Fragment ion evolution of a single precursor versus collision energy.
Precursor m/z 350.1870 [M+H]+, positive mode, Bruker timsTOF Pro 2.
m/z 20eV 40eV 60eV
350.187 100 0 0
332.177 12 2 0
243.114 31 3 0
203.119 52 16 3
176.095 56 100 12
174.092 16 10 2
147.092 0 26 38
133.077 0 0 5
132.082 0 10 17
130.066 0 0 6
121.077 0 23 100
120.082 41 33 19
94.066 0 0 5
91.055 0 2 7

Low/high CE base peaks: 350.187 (C21H24N3O2+) / 121.077 (C7H9N2+).
Q: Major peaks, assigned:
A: 332.177 C21H22N3O+; 243.114 C14H15N2O2+; 203.119 C12H15N2O+; 176.095 C10H12N2O+; 174.092 C11H12NO+; 147.092 C9H11N2+; 132.082 C9H10N+; 121.077 C7H9N2+
Q: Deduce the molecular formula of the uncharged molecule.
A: C21H23N3O2
Q: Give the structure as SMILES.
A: O=C1CCCc2cc(NC3CCN(c4ccc(C)cc4)C3=O)ccc2N1
